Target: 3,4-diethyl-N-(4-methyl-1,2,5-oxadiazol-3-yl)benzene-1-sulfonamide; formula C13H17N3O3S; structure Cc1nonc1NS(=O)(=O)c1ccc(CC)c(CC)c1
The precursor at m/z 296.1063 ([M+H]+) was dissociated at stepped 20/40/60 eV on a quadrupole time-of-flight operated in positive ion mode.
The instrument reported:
BEGIN PEAKS
peak 77.0389 18
peak 79.0544 18
peak 91.0546 35
peak 103.0545 17
peak 105.0703 100
peak 115.0549 3
peak 117.0703 6
peak 131.0860 5
peak 133.1016 73
peak 159.1043 2
peak 161.1080 15
peak 197.0638 67
peak 199.0582 4
peak 221.0747 2
peak 239.0855 15
peak 278.0967 2
peak 296.1072 16
END PEAKS
